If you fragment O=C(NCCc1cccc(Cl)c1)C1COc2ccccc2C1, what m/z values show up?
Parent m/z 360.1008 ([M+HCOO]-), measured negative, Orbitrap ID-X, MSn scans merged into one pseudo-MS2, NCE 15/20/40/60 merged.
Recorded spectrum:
intense (over 30%): 44.9977
moderate (5 to 30%): 125.0166 133.0659 314.0948
faint (up to 5%): 176.0720
